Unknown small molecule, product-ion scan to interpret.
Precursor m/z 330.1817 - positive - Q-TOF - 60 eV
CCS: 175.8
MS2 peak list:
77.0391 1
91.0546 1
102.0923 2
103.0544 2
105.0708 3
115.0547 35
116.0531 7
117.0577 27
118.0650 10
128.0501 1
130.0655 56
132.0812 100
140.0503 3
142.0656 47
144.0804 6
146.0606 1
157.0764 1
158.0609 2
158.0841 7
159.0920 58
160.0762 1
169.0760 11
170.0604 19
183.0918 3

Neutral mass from [M+H]+: 330.1817 - 1.0073 = 329.1744 Da.
Elemental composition C18H23N3O3 (+1.5 ppm, RDBE 9), picked from 35 formulas within 10 ppm.
Diagnostic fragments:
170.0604 C11H8NO+, loss of C7H16N2O2
169.0760 C11H9N2+, loss of C7H15NO3
159.0920 C10H11N2+, loss of C8H13NO3; tryptophan immonium
142.0656 C10H8N+, loss of C8H16N2O3
132.0812 C9H10N+, loss of C9H14N2O3
130.0655 C9H8N+, loss of C9H16N2O3; indolylmethyl (quinolinium)
118.0650 C8H8N+, loss of C10H16N2O3
117.0577 C8H7N+, loss of C10H17N2O3
115.0547 C9H7+, loss of C9H17N3O3
Result: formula C18H23N3O3, SMILES CC(=O)NC(Cc1c[nH]c2ccccc12)C(=O)NCC1CCOC1
